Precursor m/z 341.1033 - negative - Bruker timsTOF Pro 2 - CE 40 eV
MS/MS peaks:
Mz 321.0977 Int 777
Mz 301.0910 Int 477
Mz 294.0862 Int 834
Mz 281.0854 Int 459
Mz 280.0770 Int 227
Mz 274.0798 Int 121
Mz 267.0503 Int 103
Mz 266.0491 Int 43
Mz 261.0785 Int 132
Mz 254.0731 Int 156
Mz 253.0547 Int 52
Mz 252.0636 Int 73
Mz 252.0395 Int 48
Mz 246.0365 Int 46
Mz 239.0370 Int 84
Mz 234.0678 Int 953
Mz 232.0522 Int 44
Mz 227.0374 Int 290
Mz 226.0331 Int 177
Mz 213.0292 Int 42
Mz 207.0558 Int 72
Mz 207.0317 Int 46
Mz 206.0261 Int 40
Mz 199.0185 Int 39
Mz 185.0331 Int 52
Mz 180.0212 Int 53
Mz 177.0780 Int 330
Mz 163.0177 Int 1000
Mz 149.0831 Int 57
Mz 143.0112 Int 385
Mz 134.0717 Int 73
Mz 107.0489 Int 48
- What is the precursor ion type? [M-H]-
- Neutral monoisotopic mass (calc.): 342.1104
- State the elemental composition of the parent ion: C15H13F4N4O-
- Can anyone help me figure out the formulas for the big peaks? 294.0862 C14H11F3N3O-; 234.0678 C14H8N3O-; 163.0177 C7H3F4-
- m/z 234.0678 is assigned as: C14H8N3O-
- Loss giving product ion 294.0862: CH2FN
- Which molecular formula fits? C15H14F4N4O
- Unsaturation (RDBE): 9
- Detected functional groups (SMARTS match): amide; benzene ring; piperidine; trifluoromethyl; aryl fluoride
- Title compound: 1-[2-fluoro-3-(trifluoromethyl)benzoyl]-2-(1H-1,2,4-triazol-3-yl)piperidine
- Structure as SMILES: O=C(c1cccc(C(F)(F)F)c1F)N1CCCCC1c1nc[nH]n1
